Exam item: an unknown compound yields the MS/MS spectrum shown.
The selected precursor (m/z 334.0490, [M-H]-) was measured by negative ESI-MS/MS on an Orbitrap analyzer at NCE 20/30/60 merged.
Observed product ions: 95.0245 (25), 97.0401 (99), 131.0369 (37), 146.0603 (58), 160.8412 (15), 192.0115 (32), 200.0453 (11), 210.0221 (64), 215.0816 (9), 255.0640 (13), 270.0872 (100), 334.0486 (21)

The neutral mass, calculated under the [M-H]- assumption, is 334.0490 + 1.0073 = 335.0563 Da.
Formula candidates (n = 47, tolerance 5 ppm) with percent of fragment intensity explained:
C9H14ClN7O3S -1.4 ppm, 97%
C12H15F2N3O2S2 -3.3 ppm, 94%
C12H12F3N3O3S +3.4 ppm, 75%
C14H13N3O5S -3.9 ppm, 97%
Candidate C14H13N3O5S preferred (-3.9 ppm, RDBE 10); candidates such as C9H14ClN7O3S achieve the same coverage only with more heteroatom kinds.
Candidate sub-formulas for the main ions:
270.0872 C14H12N3O3-, loss of sulfur dioxide (O2S)
210.0221 C9H8NO3S-, loss of C5H4N2O2
192.0115 C9H6NO2S-, loss of C5H6N2O3
146.0603 C9H8NO-, loss of C5H4N2O4S
131.0369 C8H5NO-, loss of C6H7N2O4S
97.0401 C4H5N2O-, loss of C10H7NO4S
95.0245 C4H3N2O-, loss of C10H9NO4S
Substructures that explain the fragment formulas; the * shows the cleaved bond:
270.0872 *c1ccccc1C(O)=C(C(=O)Nc1cc(C)on1)N(*)C
210.0221 *C1=C(O)c2ccccc2S(=O)(=O)N1C
192.0115 *C1=C(*)N(C)S(=O)(=O)c2ccccc21
97.0401 *Nc1cc(C)on1
Conclusion: isoxicam, C14H13N3O5S, S1(=O)(=O)c2ccccc2C(O)=C(C(=O)Nc2cc(C)on2)N1C.
What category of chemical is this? Organoheterocyclic compounds / Benzothiazines
